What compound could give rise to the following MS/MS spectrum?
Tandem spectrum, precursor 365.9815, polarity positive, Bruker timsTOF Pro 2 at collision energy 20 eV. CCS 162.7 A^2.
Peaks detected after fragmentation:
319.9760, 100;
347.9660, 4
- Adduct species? [M+H]+
- Best-fit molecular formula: C12H13BrFNO4S
- What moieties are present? carboxylic acid, sulfonamide, benzene ring, piperidine, aryl fluoride, aryl bromide
- SMILES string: O=C(O)C1CCCN(S(=O)(=O)c2cccc(Br)c2F)C1
